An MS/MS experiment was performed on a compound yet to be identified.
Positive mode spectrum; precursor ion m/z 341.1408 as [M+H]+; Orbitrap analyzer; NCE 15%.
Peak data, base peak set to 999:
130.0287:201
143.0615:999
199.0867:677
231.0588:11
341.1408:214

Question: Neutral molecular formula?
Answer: C18H17FN4O2
Question: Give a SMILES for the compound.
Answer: c1cc(C#N)cc(C(=O)N2CCC(Oc3ncnc(CC)c3F)C2)c1
